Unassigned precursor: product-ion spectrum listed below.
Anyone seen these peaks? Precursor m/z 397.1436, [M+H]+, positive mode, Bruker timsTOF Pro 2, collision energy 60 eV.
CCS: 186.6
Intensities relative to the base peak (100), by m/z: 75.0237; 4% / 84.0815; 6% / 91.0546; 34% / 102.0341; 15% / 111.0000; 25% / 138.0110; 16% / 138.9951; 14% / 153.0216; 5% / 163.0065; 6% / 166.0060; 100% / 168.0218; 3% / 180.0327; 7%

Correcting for [M+H]+, the parent compound comes out at 397.1436 - 1.0073 = 396.1363 Da.
Elemental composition C21H21ClN4O2 (+2.6 ppm, RDBE 13), picked from 159 formulas within 10 ppm.
Fragments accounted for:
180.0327 C8H7ClN3+, loss of C13H15NO2
166.0060 C8H5ClNO+, loss of C13H17N3O
138.9951 C7H4ClO+, loss of C14H18N4O
138.0110 C7H5ClN+, loss of C14H17N3O2
111.0000 C6H4Cl+, loss of C15H18N4O2
102.0341 C7H4N+, loss of C14H18ClN3O2
91.0546 C7H7+, loss of C14H15ClN4O2; benzyl/tropylium
With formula C21H21ClN4O2, the structure that explains the spectrum is O=C(c1ccc(Cl)cc1NCc1noc(Cc2ccccc2)n1)N1CCCC1.
